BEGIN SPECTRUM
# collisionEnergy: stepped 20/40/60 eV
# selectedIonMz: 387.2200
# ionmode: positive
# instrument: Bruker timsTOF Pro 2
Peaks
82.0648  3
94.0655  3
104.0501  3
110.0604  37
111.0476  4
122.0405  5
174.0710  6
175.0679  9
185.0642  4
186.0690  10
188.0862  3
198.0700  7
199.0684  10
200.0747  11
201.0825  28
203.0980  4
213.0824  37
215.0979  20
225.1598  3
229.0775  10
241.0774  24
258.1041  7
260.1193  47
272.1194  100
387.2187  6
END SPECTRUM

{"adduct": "[M+H]+", "formula": "C21H27FN4O2", "rdbe": "10", "groups": "amide, lactam, benzene ring, pyrazole, aryl fluoride", "smiles": "CC(C)CCC(=O)NCC1CC(=O)N(C)C1c1cnn(-c2ccc(F)cc2)c1"}
